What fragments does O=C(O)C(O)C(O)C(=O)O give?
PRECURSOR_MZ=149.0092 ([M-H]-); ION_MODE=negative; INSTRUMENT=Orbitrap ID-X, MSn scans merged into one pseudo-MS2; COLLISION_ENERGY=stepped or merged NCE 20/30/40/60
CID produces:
# high [> 30 %]
72.993 [C2HO3-]	87.008 [C3H3O3-]	149.008 [C4H5O6-]
# mid [5–30 %]
41.003 [C2HO-]	43.018 [C2H3O-]	44.998 [CHO2-]	59.013 [C2H3O2-]	103.003 [C3H3O4-]	105.019 [C3H5O4-]
# low [≤ 5 %]
75.008 [C2H3O3-]	130.998 [C4H3O5-]
